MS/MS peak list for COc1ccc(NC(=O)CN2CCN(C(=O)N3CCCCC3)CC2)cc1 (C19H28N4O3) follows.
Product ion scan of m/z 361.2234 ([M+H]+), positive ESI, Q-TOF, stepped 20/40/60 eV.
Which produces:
99.0922  37%, 112.0764  31%, 125.0717  15%, 150.0921  4%, 210.1610  19%, 232.1448  4%, 248.1400  7%, 276.1352  17%, 361.2234  100%
